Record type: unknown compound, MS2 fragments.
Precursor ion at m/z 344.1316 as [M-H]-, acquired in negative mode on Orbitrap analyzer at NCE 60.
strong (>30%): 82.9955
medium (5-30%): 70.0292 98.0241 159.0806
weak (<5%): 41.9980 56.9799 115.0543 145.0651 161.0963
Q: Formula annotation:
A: C19H23NO3S
Q: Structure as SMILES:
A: O1CCC(C(=O)NCC(C)(O)c2cccs2)(c2ccccc2)CC1
